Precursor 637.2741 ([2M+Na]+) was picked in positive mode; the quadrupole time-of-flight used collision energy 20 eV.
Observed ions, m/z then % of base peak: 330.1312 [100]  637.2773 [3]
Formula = C16H21NO5
Fragments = 330.1312 C16H21NNaO5+
